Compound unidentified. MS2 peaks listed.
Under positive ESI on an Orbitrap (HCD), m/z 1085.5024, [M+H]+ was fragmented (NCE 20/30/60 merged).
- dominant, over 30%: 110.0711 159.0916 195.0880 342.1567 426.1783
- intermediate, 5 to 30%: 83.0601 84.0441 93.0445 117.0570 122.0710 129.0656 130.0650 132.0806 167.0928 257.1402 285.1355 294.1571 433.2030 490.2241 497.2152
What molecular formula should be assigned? C51H68N14O11S
Natural-product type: Amino acids and Peptides > Oligopeptides > Linear peptides
Proposed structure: CSCCC(NC(=O)C(Cc1ccccc1)NC(=O)C(Cc1cnc[nH]1)NC(=O)CNC(=O)C(NC(=O)C(C)NC(=O)C(Cc1c[nH]c2ccccc12)NC(=O)C(CCC(N)=O)NC(=O)C1CCC(=O)N1)C(C)C)C(N)=O
Name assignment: litorin
It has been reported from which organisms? Litoria aurea
